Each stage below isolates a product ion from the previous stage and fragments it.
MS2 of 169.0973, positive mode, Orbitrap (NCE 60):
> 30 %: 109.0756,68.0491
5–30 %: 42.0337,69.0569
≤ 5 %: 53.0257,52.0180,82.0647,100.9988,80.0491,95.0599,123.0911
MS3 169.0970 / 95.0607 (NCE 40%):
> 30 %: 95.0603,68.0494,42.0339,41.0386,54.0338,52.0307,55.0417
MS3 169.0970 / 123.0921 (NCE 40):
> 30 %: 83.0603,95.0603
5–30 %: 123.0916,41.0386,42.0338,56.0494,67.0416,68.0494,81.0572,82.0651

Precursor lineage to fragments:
C8H13N2O2+, minus C3H6O2 gives C5H7N2+
C8H13N2O2+, minus CH2O2 gives C7H11N2+
Adduct: [M+H]+
Formula: C8H12N2O2
Smiles: Cc1[nH]nc(C)c1CCC(=O)O
